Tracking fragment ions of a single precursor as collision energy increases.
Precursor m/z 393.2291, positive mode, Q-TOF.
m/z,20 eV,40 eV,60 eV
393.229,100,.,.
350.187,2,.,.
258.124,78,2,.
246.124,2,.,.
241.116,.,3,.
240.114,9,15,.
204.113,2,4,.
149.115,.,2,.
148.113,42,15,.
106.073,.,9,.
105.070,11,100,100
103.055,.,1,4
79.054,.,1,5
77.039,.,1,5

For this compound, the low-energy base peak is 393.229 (C23H29N4O2+) and the high-energy base peak is 105.070 (C8H9+).
ADDUCT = [M+H]+
FRAGMENTS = 258.124 C14H16N3O2+; 240.114 C14H14N3O+; 148.113 C10H14N+; 105.070 C8H9+
FORMULA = C23H28N4O2
SMILES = Cc1ccc(CN(C)CCC(=O)Nc2c(C)n(C)n(-c3ccccc3)c2=O)cc1
NAME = N-(1,5-dimethyl-3-oxo-2-phenyl-2,3-dihydro-1H-pyrazol-4-yl)-3-{methyl[(4-methylphenyl)methyl]amino}propanamide
